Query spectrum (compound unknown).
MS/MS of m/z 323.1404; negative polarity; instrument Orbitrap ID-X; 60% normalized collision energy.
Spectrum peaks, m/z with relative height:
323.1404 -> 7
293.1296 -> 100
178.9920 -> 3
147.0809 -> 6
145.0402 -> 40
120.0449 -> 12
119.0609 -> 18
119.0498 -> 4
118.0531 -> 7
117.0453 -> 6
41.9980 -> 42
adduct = [M-H]-
formula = C19H20N2O3
smiles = O1CCC(c2cccc(C(=O)Nc3cnc4c(c3)COCC4)c2)C1
